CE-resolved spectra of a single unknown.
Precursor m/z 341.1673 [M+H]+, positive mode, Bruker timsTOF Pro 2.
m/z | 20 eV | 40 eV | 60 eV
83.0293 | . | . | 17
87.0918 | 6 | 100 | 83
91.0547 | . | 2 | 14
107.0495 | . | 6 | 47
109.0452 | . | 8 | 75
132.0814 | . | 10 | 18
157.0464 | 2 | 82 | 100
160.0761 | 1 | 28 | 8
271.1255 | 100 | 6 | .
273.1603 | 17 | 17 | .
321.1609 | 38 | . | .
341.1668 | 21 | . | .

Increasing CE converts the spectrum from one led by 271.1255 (C13H17F2N2O2+) to one led by 157.0464 (C8H7F2O+).
FRAGMENTS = 321.1609 C17H22FN2O3+, 273.1603 C16H21N2O2+, 271.1255 C13H17F2N2O2+, 160.0761 C10H10NO+, 157.0464 C8H7F2O+, 109.0452 C7H6F+, 107.0495 C7H7O+, 91.0547 C7H7+
FORMULA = C17H22F2N2O3
SMILES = CC(C)C(=O)N1CCN(C(=O)Cc2cccc(OC(F)F)c2)CC1
NAME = 1-(4-{2-[3-(difluoromethoxy)phenyl]acetyl}piperazin-1-yl)-2-methylpropan-1-one
